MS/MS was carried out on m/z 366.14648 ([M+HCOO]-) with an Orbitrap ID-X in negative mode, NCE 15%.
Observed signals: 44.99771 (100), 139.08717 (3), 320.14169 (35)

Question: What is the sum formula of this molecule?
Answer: C16H20FN3O3
Question: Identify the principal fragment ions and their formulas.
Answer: 320.14169 C16H19FN3O3-
Question: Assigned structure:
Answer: COc1cc(F)cc(CNC(=O)N2CCN(C3CC3)C(=O)C2)c1
Question: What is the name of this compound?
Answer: 4-cyclopropyl-N-[(3-fluoro-5-methoxyphenyl)methyl]-3-oxopiperazine-1-carboxamide
